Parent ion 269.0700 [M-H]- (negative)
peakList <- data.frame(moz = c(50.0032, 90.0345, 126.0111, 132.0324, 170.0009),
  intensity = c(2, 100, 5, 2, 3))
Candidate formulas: C12H15ClN2O3 (+0.6 ppm), C10H17ClF2N2S (+1.4 ppm), C8H13F3N4OS (+3.9 ppm), C6H16ClN6O2P (+4.4 ppm); 15 CHNOPSFCl formulas within 5 ppm
Chemical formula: C12H15ClN2O3
Interpreted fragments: 170.0009 C7H5ClNO2-, 126.0111 C6H5ClN-, 90.0345 C6H4N-
Groups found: carboxylic acid; urea; benzene ring; aryl chloride
Resolved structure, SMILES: CC(C)(C)NC(=O)Nc1cc(C(=O)O)ccc1Cl
MS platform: Orbitrap ID-X
Collision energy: 60% (normalized)
